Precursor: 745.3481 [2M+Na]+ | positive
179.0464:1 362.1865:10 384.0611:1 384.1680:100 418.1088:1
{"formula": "C22H23N3O2", "smiles": "COc1ccc(-n2ccc(C(=O)NCC3(C)Cc4ccccc4C3)n2)cc1", "instrument": "Bruker timsTOF Pro 2", "collision_energy": "40 eV", "ccs": "270.6"}
